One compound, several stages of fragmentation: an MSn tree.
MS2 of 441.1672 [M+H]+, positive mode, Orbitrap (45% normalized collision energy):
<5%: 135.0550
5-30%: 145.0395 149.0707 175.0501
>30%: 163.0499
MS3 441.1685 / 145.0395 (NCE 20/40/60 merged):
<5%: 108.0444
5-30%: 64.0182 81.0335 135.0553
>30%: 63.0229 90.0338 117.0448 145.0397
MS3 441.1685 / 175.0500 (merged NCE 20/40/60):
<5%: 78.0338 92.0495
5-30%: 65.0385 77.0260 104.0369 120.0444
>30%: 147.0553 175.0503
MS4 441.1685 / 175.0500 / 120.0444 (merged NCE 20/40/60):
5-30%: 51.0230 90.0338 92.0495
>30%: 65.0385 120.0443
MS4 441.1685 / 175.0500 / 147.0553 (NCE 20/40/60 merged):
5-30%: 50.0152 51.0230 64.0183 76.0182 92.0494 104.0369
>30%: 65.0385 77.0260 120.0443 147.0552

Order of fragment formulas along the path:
C24H21N6O3+, minus C16H16N4O2 gives C8H5N2O+
C24H21N6O3+, minus C15H14N4O gives C9H7N2O2+, minus C2HNO gives C7H6NO+
C24H21N6O3+, minus C15H14N4O gives C9H7N2O2+, minus CO gives C8H7N2O+
FORMULA	C24H20N6O3
SMILES	COc1ccn2c(C(=O)Nc3ccc(NC(=O)c4cc5ccccn5n4)cc3C)cnc2c1
